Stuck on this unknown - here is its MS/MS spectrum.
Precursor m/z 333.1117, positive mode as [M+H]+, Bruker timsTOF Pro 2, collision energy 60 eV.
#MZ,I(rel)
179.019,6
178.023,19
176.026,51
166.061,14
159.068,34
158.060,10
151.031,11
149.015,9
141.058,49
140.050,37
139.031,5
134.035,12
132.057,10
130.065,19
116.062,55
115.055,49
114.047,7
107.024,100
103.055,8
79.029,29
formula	C16H17ClN4O2
smiles	COCc1cc(NC(=O)N2CCc3cc(Cl)ccc3C2)ncn1
